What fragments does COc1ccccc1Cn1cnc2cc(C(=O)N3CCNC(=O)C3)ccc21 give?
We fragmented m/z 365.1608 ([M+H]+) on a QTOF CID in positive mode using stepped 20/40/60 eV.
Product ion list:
mz 65.039 intensity 2 C5H5+
mz 91.054 intensity 88 C7H7+
mz 93.070 intensity 9 C7H9+
mz 121.065 intensity 100 C8H9O+
mz 365.161 intensity 21 C20H21N4O3+
Ion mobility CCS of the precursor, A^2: 193.7
